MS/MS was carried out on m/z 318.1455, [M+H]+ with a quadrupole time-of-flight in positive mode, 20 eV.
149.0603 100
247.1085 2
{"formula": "C16H19N3O4", "rdbe": "9", "smiles": "CCN(Cc1cccc2c1OCCO2)C(=O)Nc1cc(C)on1"}
